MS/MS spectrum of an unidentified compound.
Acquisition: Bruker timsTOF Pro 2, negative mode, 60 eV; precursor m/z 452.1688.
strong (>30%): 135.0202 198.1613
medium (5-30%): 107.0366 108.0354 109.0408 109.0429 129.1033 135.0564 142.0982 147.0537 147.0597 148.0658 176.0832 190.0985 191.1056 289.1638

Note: [M+Cl]- assumed; M = 452.1688 - 34.9694 = 417.1994 Da.
Neutral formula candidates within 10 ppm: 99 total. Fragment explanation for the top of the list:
C18H26F3N5O3 +1.5 ppm, 100%
C14H28N9O4P -1.9 ppm, 100%
C15H28ClN9O3 -2.3 ppm, 100%
C16H31N7O2S2 +3.2 ppm, 100%
Tied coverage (C18H26F3N5O3 / C14H28N9O4P). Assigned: C18H26F3N5O3 | +1.5 ppm | RDBE 7
Peak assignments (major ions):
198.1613 C10H20N3O-, loss of C8H6ClF3N2O2
190.0985 C10H12N3O-, loss of C8H14ClF3N2O2
176.0832 C9H10N3O-, loss of C9H16ClF3N2O2
142.0982 C6H12N3O-, loss of C12H14ClF3N2O2
135.0564 C7H7N2O-, loss of C11H19ClF3N3O2
135.0202 C6H3N2O2-, loss of C12H23ClF3N3O
129.1033 C6H13N2O-, loss of C12H13ClF3N3O2
Compound: 4-{[(butan-2-yl)carbamoyl]methyl}-N-[6-(2,2,2-trifluoroethoxy)pyridin-3-yl]piperazine-1-carboxamide. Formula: C18H26F3N5O3. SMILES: C(=O)(Nc1ccc(OCC(F)(F)F)nc1)N1CCN(CC(=O)NC(C)CC)CC1.
